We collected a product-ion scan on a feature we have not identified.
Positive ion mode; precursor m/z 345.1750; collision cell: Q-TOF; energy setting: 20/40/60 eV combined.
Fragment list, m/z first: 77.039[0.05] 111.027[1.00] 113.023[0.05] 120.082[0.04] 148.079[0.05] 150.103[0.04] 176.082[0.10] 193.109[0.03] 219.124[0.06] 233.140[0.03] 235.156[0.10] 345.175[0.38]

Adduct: [M+H]+
Formula: C18H24N4OS
Smiles: Cc1ccsc1CN(C(=O)c1ccc(N2CCCC2)nn1)C(C)C
